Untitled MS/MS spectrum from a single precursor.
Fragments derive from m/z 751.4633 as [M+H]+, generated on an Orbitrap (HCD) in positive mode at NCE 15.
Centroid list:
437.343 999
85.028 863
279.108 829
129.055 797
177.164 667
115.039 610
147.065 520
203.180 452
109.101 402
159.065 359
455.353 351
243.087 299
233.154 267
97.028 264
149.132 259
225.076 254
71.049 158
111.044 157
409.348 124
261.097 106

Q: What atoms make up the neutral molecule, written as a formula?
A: C41H66O12
Q: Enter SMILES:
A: C=C(C)C1CCC2(C(=O)O)CCC3(C)C(CCC4C5(C)CCC(OC6OCC(O)C(O)C6OC6OC(C)C(O)C(O)C6O)C(C)(CO)C5CCC43C)C12
Q: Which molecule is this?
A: Pulchinenoside A
Q: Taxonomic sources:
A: Pulsatilla cernua, Pulsatilla chinensis
